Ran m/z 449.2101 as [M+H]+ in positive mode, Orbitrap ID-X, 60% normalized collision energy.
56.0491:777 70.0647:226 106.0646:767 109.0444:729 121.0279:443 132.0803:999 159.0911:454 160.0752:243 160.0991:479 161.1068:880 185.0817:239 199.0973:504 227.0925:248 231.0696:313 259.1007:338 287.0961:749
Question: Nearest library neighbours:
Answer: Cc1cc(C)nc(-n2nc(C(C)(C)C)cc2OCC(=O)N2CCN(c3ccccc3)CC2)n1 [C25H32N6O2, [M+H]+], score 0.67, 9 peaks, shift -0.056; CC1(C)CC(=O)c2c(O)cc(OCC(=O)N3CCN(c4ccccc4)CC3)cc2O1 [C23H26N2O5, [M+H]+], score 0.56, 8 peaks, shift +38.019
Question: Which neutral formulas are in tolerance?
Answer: C24H33O6P (+3.0 ppm), C24H28N6OS (-3.8 ppm), C20H30F6O4 (-4.5 ppm), C28H29FO4 (-4.8 ppm), C13H33FN8O4S2 (-4.9 ppm); 94 CHNOPSFCl formulas within 5 ppm
Question: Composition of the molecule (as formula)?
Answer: C24H28N6OS
Question: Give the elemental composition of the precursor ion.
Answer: C24H29N6OS+
Question: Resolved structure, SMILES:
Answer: O=C(Cn1ccnc1-c1ccnc(N2CCSCC2)c1)N1CCN(c2ccccc2)CC1
Question: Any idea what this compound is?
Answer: 1-(4-PHENYLPIPERAZIN-1-YL)-2-{2-[2-(THIOMORPHOLIN-4-YL)PYRIDIN-4-YL]-1H-IMIDAZOL-1-YL}ETHAN-1-ONE
